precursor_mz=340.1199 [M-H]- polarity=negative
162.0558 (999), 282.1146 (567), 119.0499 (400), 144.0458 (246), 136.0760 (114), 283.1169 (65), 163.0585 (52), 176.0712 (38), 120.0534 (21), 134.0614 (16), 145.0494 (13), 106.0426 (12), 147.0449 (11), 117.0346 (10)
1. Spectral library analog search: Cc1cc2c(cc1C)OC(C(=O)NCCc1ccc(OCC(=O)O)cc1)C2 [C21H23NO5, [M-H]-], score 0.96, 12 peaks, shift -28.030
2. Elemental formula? C19H19NO5
3. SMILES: O=C(O)COc1ccc(CCNC(=O)C2Cc3ccccc3O2)cc1
4. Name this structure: 2-(4-{2-[(2,3-dihydro-1-benzofuran-2-yl)formamido]ethyl}phenoxy)acetic acid
5. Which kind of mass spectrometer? Bruker timsTOF Pro 2
6. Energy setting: 40 eV
7. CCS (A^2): 178.1
